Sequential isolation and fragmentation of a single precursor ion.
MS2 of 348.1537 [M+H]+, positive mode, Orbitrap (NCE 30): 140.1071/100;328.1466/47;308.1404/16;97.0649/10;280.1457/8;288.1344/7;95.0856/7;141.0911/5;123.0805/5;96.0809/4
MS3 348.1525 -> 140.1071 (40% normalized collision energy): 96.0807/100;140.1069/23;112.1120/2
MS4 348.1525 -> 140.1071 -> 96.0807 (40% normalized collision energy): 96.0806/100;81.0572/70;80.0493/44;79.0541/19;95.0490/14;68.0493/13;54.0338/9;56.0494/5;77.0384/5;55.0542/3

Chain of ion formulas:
C15H21F3N3O3+ -(C7H7F3N2O2)-> C8H14NO+ -(C2H4O)-> C6H10N+
1. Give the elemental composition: C15H20F3N3O3
2. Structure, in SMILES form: Cn1cc(CC(=O)N2CCCC(CCC(=O)O)C2)c(C(F)(F)F)n1
